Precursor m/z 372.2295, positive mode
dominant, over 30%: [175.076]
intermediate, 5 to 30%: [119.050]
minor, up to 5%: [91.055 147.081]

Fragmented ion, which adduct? [M+H]+. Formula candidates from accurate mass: C13H34ClN7OS (-3.2 ppm), C21H29N3O3 (+3.6 ppm), C17H33F3NO2P (+5.7 ppm); 41 CHNOPSFCl formulas within 10 ppm. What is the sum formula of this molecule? C21H29N3O3. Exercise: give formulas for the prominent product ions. 175.076 C11H11O2+, 147.081 C10H11O+, 119.050 C8H7O+. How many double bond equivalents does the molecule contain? 9. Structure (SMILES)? CCN1CCN(C2CCN(C(=O)c3cccc(C4CCOC4)c3)CC2)C1=O. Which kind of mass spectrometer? Bruker timsTOF Pro 2. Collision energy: 40 eV.
